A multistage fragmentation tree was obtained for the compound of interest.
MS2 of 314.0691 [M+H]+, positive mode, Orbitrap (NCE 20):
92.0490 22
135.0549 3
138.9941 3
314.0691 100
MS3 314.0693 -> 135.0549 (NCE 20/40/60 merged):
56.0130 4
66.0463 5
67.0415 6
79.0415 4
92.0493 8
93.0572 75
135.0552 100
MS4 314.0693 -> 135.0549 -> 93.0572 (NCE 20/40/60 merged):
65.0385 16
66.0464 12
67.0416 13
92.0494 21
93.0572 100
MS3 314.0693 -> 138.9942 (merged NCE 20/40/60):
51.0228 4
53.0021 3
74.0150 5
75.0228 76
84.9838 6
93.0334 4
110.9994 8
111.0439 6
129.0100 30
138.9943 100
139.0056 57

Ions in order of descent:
C16H13ClN3O2+ -(C9H6ClNO)-> C7H7N2O+ -(CNO)-> C6H7N+
{"formula": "C16H12ClN3O2", "smiles": "O=C(NCc1cccnc1)c1cc(-c2ccccc2Cl)on1"}
